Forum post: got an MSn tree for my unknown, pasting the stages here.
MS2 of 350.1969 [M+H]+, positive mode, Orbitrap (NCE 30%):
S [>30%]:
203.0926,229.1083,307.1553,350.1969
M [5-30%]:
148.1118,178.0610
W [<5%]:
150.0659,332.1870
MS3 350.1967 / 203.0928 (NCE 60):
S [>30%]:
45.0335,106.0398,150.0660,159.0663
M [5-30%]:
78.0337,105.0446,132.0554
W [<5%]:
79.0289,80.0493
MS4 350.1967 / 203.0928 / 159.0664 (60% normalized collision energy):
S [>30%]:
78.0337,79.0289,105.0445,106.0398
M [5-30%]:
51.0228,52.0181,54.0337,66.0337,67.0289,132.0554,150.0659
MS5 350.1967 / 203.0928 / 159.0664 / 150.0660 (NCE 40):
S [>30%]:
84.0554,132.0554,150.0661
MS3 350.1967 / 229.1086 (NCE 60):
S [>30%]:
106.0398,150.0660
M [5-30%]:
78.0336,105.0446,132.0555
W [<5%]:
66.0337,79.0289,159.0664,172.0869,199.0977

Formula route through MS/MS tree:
C20H24N5O+, minus C10H13N gives C10H11N4O+, minus C2H4O gives C8H7N4+
C20H24N5O+, minus C8H11N gives C12H13N4O+
formula	C20H23N5O
smiles	Cc1ccc(C)c(N2CCN(C(=O)c3cc(C)n4nccc4n3)CC2)c1
name	1-(2,5-DIMETHYLPHENYL)-4-{7-METHYLPYRAZOLO[1,5-A]PYRIMIDINE-5-CARBONYL}PIPERAZINE
